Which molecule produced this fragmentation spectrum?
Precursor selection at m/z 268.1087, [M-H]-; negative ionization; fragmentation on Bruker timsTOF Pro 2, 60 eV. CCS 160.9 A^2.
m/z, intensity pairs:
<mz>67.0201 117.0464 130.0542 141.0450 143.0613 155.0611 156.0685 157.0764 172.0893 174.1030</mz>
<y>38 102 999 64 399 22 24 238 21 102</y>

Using [M-H]-, the arithmetic 268.1087 + 1.0073 gives 269.1160 Da for M.
Taking C15H15N3O2 from the 19 candidates at 10 ppm (-1.7 ppm error, RDBE 10).
Assign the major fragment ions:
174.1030 C10H12N3-, loss of C5H2O2
157.0764 C10H9N2-, loss of C5H5NO2
143.0613 C9H7N2-, loss of C6H7NO2
130.0542 C8H6N2-, loss of C7H8NO2
117.0464 C7H5N2-, loss of C8H9NO2
67.0201 C4H3O-, loss of C11H11N3O
Observed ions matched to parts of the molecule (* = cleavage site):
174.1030 *NCCCc1nc2ccccc2[nH]1
157.0764 *CCCc1nc2ccccc2[nH]1
143.0613 *CCc1nc2ccccc2[nH]1
130.0542 *Cc1nc2ccccc2[nH]1
Record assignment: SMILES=O=C(NCCCc1nc2ccccc2[nH]1)c1ccoc1; formula=C15H15N3O2
